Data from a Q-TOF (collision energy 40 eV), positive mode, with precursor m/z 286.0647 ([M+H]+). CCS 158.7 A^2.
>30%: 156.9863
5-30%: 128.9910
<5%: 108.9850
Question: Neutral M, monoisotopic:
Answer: 285.0568
Question: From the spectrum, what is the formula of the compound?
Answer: C13H13ClFNO3
Question: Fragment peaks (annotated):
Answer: 156.9863 C7H3ClFO+, 128.9910 C6H3ClF+
Question: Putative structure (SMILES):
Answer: CC1(C(=O)O)CCN(C(=O)c2ccc(Cl)cc2F)C1
